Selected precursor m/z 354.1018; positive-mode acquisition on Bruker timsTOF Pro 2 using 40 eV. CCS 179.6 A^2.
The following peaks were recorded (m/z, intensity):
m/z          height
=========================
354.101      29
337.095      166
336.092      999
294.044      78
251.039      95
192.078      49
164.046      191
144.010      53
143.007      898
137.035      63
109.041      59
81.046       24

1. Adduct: [M+H]+
2. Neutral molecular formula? C16H17ClFN3O3
3. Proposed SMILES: CCCN(Cc1c(F)cccc1Cl)C(=O)c1cc(C(=O)O)nn1C
